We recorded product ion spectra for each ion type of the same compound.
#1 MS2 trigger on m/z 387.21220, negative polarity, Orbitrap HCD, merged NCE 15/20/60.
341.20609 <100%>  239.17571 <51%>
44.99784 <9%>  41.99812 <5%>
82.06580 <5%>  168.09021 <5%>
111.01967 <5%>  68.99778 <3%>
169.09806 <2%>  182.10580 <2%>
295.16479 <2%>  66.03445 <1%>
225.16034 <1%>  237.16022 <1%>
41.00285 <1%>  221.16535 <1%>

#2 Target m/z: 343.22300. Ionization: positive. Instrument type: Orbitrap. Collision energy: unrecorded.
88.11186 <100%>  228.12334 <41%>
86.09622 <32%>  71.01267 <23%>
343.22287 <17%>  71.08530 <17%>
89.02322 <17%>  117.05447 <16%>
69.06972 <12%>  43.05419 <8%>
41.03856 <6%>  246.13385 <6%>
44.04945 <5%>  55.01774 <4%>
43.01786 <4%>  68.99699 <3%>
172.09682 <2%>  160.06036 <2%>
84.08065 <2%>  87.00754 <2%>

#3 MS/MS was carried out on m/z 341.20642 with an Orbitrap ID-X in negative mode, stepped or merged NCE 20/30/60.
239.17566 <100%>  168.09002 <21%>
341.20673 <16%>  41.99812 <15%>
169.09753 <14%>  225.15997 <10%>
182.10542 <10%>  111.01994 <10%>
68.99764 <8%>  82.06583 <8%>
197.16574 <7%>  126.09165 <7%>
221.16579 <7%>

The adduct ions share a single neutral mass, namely 342.2140 from 387.21220 as [M+HCOO]-; 342.2157 from 343.22300 as [M+H]+; 342.2137 from 341.20642 as [M-H]-.
1. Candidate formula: C17H30N2O5
2. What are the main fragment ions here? from the [M-H]- precursor, 239.17566 C13H23N2O2-; 225.15997 C12H21N2O2-; 169.09753 C8H13N2O2-; 168.09002 C8H12N2O2-; 41.99812 CNO-
3. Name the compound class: Epoxides / Oxirane carboxylic acids and derivatives
4. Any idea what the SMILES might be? CCOC(=O)C1OC1C(=O)NC(CC(C)C)C(=O)NCCC(C)C
5. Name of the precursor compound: Aloxistatin
